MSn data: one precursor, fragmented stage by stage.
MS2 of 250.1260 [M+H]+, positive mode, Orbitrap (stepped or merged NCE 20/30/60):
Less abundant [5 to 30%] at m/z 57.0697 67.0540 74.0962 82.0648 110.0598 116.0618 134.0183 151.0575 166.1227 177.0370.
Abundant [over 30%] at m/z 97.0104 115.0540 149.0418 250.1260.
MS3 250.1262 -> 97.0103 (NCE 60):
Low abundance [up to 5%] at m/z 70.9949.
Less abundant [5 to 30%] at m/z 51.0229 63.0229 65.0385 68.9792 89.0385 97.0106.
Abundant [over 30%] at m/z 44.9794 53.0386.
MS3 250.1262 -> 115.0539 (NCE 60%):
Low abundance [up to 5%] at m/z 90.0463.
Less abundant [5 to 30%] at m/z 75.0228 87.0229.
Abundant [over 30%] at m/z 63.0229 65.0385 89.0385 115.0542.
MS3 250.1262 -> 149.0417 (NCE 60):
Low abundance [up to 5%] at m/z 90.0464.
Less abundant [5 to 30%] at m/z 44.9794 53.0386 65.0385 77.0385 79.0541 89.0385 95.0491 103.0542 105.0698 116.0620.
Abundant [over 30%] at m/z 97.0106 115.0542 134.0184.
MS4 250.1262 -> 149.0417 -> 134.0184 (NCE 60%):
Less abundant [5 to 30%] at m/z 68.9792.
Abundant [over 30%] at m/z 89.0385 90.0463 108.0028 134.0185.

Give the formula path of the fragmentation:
C14H20NOS+ -(C9H15NO)-> C5H5S+
C14H20NOS+ -(C5H11NO)-> C9H9S+ -(CH3)-> C8H6S+
Composition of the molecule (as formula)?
C14H19NOS
Structure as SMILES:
CC(C)CNC(=O)C=CC=CCc1cccs1
Usual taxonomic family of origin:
Asteraceae
